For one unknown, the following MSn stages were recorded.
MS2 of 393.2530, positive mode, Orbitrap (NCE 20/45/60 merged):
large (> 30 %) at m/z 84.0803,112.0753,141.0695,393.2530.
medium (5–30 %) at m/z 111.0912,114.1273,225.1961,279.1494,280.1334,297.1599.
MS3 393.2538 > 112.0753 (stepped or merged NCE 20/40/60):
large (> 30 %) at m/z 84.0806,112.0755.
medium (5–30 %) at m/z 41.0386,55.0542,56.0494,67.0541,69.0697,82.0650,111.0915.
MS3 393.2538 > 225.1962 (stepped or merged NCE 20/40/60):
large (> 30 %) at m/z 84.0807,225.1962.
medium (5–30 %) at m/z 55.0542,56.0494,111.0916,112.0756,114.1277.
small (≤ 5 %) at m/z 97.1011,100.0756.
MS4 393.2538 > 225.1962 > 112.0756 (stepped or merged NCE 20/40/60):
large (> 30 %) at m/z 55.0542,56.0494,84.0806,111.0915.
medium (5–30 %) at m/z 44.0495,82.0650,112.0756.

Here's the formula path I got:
C25H33N2O2+ -(C19H23NO)-> C6H10NO+
C25H33N2O2+ -(C12H8O)-> C13H25N2O+ -(C7H15N)-> C6H10NO+
{"adduct": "[M+H]+", "formula": "C25H32N2O2", "smiles": "O=C(NC1CCCCCC1)C1CCCN(C(=O)Cc2cccc3ccccc23)C1", "name": "N-CYCLOHEPTYL-1-[2-(NAPHTHALEN-1-YL)ACETYL]PIPERIDINE-3-CARBOXAMIDE"}
